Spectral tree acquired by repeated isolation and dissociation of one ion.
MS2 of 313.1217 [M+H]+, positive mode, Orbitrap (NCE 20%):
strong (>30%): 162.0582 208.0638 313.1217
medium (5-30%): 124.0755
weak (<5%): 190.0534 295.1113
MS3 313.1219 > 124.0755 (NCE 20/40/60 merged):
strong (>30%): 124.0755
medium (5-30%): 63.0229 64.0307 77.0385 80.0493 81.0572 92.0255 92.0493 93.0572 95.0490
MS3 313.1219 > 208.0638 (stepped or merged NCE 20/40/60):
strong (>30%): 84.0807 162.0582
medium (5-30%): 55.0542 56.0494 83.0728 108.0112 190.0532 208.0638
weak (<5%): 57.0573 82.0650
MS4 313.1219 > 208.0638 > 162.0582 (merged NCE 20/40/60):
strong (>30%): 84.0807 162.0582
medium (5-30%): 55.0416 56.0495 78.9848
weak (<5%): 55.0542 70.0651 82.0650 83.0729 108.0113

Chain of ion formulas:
C14H21N2O4S+ -(C7H11NO3S)-> C7H10NO+
Which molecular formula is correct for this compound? C14H20N2O4S. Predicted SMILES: COc1ccccc1NC(=O)C1CCCN(S(C)(=O)=O)C1.
